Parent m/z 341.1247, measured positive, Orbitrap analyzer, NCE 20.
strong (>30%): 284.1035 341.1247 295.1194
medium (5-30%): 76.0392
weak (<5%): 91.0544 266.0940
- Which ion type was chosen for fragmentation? [M+H]+
- Monoisotopic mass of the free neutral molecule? 340.1172
- What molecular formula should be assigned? C17H16N4O4
- Losses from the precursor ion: CH2O2 (formic acid (or H2O + CO)) to 295.1194
- Can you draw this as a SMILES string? O=C(O)CNC(=O)c1c(=O)cc(CCc2ccccc2)n2[nH]cnc12
- Name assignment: Enarodustat
